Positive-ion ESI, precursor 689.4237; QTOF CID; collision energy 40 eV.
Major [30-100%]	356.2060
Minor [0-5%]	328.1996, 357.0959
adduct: [2M+Na]+
formula: C17H27N5O2
precursor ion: C34H54N10NaO4+
name: 1-{2-[1-(1-methyl-1H-1,2,3-triazole-5-carbonyl)piperidin-4-yl]azepan-1-yl}ethan-1-one
smiles: CC(=O)N1CCCCCC1C1CCN(C(=O)c2cnnn2C)CC1
